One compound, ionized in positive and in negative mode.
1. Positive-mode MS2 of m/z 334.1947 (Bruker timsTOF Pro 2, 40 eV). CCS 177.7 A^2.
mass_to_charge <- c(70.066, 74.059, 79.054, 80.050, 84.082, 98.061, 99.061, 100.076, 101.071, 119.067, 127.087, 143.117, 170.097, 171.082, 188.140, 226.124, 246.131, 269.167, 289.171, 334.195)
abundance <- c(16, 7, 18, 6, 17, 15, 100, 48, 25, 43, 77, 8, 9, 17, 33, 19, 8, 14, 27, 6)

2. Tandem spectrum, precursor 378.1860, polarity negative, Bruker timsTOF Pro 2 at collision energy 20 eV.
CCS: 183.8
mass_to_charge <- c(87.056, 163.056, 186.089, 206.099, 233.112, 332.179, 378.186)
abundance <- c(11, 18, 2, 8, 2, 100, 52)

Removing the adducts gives 333.1874 from 334.1947 as [M+H]+, 333.1878 from 378.1860 as [M+HCOO]-.
- Elemental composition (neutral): C15H25F2N3O3
- Assign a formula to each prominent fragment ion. from the [M+HCOO]- precursor, 332.179 C15H24F2N3O3-; 206.099 C12H13FNO-; 87.056 C3H7N2O-
- SMILES: CN(CC(N)=O)CC1CN(C(=O)C2CCC(F)(F)CC2)CCO1
